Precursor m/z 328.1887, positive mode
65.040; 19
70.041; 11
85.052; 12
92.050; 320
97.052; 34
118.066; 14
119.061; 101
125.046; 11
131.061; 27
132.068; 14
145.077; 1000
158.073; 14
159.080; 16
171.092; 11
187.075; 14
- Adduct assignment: [M+H]+
- Formula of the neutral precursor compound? C16H21N7O
- Annotate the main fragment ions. 145.077 C9H9N2+, 119.061 C7H7N2+, 97.052 C3H5N4+
- From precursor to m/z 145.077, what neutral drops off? C7H13N5O
- Top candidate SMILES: CC(NC(=O)Cn1cnc(N)n1)c1nc2ccccc2n1C(C)C
- Name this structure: 2-(3-amino-1H-1,2,4-triazol-1-yl)-N-{1-[1-(propan-2-yl)-1H-1,3-benzodiazol-2-yl]ethyl}acetamide
- MS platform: Bruker timsTOF Pro 2
- Which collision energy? 60 eV
- CCS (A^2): 174.4
